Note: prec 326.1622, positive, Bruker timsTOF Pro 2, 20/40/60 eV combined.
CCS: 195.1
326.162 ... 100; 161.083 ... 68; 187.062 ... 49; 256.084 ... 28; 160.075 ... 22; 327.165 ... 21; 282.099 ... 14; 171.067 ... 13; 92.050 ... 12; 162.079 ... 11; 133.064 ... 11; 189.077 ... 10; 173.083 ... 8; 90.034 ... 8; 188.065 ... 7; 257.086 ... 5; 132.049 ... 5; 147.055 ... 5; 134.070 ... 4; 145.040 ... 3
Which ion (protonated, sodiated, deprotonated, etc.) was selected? [M+H]+. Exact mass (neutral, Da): 325.1539. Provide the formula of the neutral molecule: C17H19N5O2. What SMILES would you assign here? c1c(NC(=O)c2cc(C(CC)CC)no2)cccc1-n1cnnc1.
